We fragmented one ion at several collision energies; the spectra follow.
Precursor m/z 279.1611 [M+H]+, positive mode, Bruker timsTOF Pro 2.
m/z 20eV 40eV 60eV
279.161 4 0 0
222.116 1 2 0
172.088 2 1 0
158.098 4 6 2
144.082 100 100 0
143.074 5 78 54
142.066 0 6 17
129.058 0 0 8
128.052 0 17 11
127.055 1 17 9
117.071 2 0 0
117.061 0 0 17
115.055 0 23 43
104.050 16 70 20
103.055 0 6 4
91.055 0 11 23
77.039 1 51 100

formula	C17H18N4
smiles	Cc1cccc(NC(C)c2cn(-c3ccccc3)nn2)c1
name	3-methyl-N-[1-(1-phenyl-1H-1,2,3-triazol-4-yl)ethyl]aniline
